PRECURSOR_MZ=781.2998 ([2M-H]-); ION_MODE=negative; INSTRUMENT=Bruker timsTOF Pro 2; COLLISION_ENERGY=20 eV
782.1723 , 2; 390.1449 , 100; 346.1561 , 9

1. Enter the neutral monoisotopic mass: 391.1532
2. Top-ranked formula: C22H21N3O4
3. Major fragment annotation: 390.1449 C22H20N3O4-; 346.1561 C21H20N3O2-
4. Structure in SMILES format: CC1(c2ccccc2)CN(C(=O)c2cc(C(=O)O)nn2-c2ccccc2)CCO1
